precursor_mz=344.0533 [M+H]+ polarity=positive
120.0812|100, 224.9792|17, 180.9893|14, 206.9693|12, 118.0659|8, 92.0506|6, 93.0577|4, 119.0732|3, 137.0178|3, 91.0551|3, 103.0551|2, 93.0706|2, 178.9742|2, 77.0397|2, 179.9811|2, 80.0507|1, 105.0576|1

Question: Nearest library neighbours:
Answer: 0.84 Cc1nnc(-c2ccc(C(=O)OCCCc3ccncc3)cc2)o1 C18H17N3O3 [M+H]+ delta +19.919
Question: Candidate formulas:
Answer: C9H10F4N5O3P (+0.8 ppm), C16H10F5NS (+1.8 ppm), C16H13N3O2S2 (+3.2 ppm), C9H14ClF4NO6 (+4.2 ppm), C11H11FN5O5P (-6.3 ppm); 111 CHNOPSFCl formulas within 10 ppm
Question: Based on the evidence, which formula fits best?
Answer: C16H13N3O2S2
Question: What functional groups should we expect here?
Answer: ester, pyridine, thiophene, imidazole, thiazole
Question: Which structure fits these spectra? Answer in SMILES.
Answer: O=C(OCCCc1ccncc1)c1cc2c(nc3sccn32)s1
Question: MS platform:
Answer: Bruker timsTOF Pro 2
Question: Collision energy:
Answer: 40 eV
Question: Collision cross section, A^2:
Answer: 178.0
